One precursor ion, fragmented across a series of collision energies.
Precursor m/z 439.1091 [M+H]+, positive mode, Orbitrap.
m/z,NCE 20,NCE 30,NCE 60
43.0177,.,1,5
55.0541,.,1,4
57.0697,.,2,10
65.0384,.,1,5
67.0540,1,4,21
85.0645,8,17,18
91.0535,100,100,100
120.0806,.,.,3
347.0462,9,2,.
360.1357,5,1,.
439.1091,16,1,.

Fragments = 85.0645 C5H9O+; 67.0540 C5H7+
Formula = C20H23ClN2O5S
Smiles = O=C(COc1ccc(S(=O)(=O)NCc2ccccc2)cc1Cl)NCC1CCCO1
